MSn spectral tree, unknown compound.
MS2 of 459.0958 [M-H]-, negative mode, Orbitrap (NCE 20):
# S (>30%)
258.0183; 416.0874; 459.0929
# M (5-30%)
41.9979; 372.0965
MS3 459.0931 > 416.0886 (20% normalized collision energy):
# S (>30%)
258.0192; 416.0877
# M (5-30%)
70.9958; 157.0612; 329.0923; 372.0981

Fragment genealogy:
C18H18F3N4O5S- -(CHNO)-> C17H17F3N3O4S-
{"formula": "C18H19F3N4O5S", "smiles": "Cc1nc(-c2ccc(OC(F)(F)F)cc2)sc1C(=O)NC(CCCNC(N)=O)C(=O)O"}
